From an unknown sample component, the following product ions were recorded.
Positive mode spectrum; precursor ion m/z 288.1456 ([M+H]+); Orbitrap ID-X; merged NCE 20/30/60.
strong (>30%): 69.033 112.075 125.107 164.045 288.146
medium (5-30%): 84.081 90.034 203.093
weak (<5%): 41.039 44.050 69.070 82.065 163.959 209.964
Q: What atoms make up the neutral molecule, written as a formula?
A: C14H17N5O2
Q: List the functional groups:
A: amide, lactam, pyridine
Q: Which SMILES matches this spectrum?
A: CN(CCN1CCCC1=O)C(=O)c1cccc2ncnn12
